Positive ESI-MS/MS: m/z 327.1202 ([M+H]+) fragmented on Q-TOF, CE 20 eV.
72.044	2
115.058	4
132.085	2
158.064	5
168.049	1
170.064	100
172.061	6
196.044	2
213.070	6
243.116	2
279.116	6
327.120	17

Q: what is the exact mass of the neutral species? 326.1123. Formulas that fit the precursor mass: C15H22N2O2S2 (+2.0 ppm), C14H18N2O7 (+4.7 ppm), C9H16F2N6O5 (-6.4 ppm), C9H19ClN6O5 (+7.3 ppm), C10H20FN4O5P (-8.0 ppm); 60 CHNOPSFCl formulas within 10 ppm. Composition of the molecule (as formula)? C15H22N2O2S2. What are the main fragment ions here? 279.116 C14H19N2O2S+; 213.070 C9H13N2O2S+; 170.064 C8H12NOS+; 158.064 C7H12NOS+; 115.058 C6H11S+. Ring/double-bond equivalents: 6. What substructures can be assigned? urea, thioether, morpholine, thiophene. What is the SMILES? CSC1CCC(NC(=O)N2CCOC(c3cccs3)C2)C1. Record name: N-[3-(methylsulfanyl)cyclopentyl]-2-(thiophen-2-yl)morpholine-4-carboxamide.
